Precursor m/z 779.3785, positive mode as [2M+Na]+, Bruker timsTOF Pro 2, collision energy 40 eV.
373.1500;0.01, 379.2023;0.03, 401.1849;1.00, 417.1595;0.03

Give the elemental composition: C23H26N2O3.
